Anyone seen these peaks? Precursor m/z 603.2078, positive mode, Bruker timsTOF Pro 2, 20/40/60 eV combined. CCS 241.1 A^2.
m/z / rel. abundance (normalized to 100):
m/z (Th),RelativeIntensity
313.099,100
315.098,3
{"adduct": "[2M+Na]+", "formula": "C15H18N2O2S", "rdbe": "8"}
